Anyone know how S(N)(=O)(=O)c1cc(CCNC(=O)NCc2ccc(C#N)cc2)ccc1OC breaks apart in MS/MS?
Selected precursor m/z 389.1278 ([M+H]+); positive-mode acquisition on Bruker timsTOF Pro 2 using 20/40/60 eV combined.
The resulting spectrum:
{"peaks": [[77.039, 2], [89.039, 7], [91.055, 2], [103.055, 3], [104.051, 5], [105.071, 2], [116.050, 100], [118.066, 2], [131.061, 35], [133.076, 57], [148.076, 2], [214.054, 6], [231.080, 3], [240.033, 6], [336.080, 2], [389.129, 8]]}
CCS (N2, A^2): 184.6
